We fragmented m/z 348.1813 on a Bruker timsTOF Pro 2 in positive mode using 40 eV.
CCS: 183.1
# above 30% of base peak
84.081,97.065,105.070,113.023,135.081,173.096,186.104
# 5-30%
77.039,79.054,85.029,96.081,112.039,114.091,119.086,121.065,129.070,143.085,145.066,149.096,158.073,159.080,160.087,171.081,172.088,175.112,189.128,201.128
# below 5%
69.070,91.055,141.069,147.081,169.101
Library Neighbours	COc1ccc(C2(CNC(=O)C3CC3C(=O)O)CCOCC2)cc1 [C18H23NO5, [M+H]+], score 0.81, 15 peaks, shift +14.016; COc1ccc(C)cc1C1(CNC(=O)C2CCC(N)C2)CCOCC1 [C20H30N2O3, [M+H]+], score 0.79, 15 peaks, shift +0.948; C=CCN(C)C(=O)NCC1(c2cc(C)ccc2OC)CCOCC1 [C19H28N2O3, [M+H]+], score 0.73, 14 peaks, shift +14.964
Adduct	[M+H]+
Candidate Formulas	C16H26FNO6 (-1.1 ppm), C19H25NO5 (+2.2 ppm), C12H25F4N5S (-7.7 ppm); 40 CHNOPSFCl formulas within 10 ppm
Formula	C19H25NO5
Fragments	135.081 C9H11O+; 113.023 C5H5O3+; 97.065 C6H9O+
Smiles	COc1ccc(C)cc1C1(CNC(=O)C2CC2C(=O)O)CCOCC1
